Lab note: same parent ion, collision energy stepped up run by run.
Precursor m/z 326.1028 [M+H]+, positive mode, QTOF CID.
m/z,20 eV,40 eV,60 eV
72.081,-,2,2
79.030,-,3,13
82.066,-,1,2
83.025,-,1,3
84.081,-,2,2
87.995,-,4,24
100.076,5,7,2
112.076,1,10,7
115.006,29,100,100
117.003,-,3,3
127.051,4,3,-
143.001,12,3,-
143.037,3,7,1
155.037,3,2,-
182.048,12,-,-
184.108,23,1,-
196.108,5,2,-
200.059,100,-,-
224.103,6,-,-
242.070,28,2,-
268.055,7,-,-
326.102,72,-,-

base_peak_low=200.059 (C8H11ClN3O+); base_peak_high=115.006 (C4H4ClN2+)
Question: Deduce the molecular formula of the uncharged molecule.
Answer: C13H16ClN5O3
Question: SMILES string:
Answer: Cc1noc(C2CN(C(=O)Cn3cc(Cl)cn3)CC(C)O2)n1
